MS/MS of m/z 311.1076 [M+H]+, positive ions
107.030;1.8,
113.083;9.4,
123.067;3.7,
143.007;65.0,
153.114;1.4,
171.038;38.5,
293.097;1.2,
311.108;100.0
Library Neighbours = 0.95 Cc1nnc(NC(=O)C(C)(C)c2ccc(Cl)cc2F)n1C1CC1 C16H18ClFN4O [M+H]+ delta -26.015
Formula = C14H16ClFN4O
Name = 2-(4-chloro-2-fluorophenyl)-N-(1,5-dimethyl-1H-1,2,4-triazol-3-yl)-2-methylpropanamide
Smiles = Cc1nc(NC(=O)C(C)(C)c2ccc(Cl)cc2F)nn1C
Instrument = Bruker timsTOF Pro 2
Collision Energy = stepped 20/40/60 eV
Ccs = 174.3
